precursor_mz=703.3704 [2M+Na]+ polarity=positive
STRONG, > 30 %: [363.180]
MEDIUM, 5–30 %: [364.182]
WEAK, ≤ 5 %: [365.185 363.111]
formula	C19H24N4O2
instrument	Bruker timsTOF Pro 2
collision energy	stepped 20/40/60 eV
ccs	262.7
